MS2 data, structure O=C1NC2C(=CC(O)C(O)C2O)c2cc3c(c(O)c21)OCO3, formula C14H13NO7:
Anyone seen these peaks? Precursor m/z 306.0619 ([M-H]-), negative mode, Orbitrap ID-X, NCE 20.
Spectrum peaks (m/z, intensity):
strong, 30-100% | 246.0399 [C12H8NO5-] 270.0399 [C14H8NO5-] 288.0503 [C14H10NO6-] 306.0607 [C14H12NO7-]
medium, 5-30% | 242.0452 [C13H8NO4-] 258.0396 [C13H8NO5-] 260.0557 [C13H10NO5-]
weak, 0-5% | 204.0293 [C10H6NO4-]
